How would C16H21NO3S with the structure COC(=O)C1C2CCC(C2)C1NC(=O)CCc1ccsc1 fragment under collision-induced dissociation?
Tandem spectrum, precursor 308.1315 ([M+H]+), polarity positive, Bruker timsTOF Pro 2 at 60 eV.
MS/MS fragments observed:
[65.0390,17][C5H5+]  [72.0448,17][C3H6NO+]  [77.0391,27][C6H5+]  [93.0339,78][C6H5O+]  [97.0111,100][C5H5S+]  [110.0601,17][C6H8NO+]  [111.0267,31][C6H7S+]  [121.0653,28][C8H9O+]
